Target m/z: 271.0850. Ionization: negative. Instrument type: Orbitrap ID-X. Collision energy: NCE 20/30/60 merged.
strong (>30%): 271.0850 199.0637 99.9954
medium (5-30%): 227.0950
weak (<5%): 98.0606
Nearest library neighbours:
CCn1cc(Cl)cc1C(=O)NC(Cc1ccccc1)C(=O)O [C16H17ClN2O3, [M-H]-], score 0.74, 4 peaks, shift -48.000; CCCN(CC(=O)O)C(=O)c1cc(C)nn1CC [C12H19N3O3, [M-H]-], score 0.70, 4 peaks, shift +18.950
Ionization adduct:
[M-H]-
Best-fit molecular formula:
C12H17ClN2O3
Identify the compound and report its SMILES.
CCn1cc(Cl)cc1C(=O)NC(C(=O)O)C(C)C
